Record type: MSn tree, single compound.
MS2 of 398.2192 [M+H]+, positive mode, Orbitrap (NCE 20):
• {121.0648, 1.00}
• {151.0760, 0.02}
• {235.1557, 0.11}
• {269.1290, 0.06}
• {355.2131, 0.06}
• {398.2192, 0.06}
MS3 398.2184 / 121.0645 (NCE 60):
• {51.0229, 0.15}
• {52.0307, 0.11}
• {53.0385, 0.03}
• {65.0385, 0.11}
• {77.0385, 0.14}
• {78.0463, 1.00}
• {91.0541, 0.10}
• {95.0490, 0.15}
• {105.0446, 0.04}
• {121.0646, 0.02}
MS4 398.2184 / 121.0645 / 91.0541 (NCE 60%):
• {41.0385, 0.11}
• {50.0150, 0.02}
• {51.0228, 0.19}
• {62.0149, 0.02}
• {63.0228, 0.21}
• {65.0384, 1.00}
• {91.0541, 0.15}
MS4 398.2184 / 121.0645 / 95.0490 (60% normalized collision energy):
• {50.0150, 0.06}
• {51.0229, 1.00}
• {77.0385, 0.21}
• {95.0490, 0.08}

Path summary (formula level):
C21H28N5O3+, minus C13H19N5O2 gives C8H9O+, minus CH2O gives C7H7+
C21H28N5O3+, minus C13H19N5O2 gives C8H9O+, minus C2H2 gives C6H7O+
Proposed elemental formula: C21H27N5O3
Structure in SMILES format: COc1ccc(CNC(=O)N2CCN(C(=O)c3cc4n(n3)CCCC4)CC2)cc1
